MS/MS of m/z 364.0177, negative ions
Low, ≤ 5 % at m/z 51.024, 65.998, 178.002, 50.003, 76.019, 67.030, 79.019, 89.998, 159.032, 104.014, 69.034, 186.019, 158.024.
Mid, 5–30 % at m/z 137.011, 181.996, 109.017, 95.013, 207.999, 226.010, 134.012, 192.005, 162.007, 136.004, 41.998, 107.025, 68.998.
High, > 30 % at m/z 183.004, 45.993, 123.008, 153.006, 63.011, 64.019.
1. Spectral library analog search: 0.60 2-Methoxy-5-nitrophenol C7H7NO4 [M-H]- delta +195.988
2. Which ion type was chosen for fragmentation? [M-H]-
3. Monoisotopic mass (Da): 365.0244
4. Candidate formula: C12H7N5O9
5. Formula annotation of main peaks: 183.004 C6H3N2O5-, 123.008 C6H3O3-, 45.993 NO2-
6. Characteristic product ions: 41.998 = cyanate
7. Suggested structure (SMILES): O=C(NN=Cc1ccc([N+](=O)[O-])o1)c1cc([N+](=O)[O-])cc([N+](=O)[O-])c1O
8. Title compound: Nifursol
9. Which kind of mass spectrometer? Orbitrap ID-X
10. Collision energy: 60% (normalized)
